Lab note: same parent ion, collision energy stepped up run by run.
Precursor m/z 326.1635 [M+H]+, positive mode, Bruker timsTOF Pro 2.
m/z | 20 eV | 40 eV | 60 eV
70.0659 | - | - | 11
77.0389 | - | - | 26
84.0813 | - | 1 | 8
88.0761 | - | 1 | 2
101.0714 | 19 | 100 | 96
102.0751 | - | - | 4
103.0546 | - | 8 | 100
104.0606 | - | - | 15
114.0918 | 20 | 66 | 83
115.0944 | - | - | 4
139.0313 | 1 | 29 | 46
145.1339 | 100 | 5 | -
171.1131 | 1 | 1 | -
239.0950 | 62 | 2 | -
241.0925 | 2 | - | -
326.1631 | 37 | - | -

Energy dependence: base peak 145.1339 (C7H17N2O+) at low CE -> 103.0546 (C8H7+) at high CE.
fragments: 239.0950 C12H16ClN2O+, 145.1339 C7H17N2O+, 139.0313 C8H8Cl+, 114.0918 C6H12NO+, 103.0546 C8H7+, 101.0714 C4H9N2O+, 77.0389 C6H5+, 70.0659 C4H8N+
formula: C16H24ClN3O2
smiles: CC(NC(=O)N(C)CCN1CCOCC1)c1cccc(Cl)c1
